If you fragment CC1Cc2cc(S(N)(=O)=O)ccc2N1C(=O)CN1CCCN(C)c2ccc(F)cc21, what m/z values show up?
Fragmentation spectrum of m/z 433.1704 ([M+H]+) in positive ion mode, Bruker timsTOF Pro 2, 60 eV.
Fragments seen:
124.056:0.04 148.056:0.02 150.063:0.06 151.067:0.20 162.072:0.03 163.068:0.03 165.083:1.00 177.082:0.04 178.090:0.03 180.106:0.05 193.114:0.02
